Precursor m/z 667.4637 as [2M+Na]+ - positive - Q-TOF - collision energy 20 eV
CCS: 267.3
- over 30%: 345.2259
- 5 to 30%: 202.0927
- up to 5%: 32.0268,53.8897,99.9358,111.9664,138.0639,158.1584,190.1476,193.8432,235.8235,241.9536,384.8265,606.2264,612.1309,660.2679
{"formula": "C17H30N4O2", "fragments": "345.2259 C17H30N4NaO2+", "groups": "alcohol; urea; imidazole", "smiles": "CC(C)Cn1ccnc1CNC(=O)N(C)CC1CCCCC1O"}
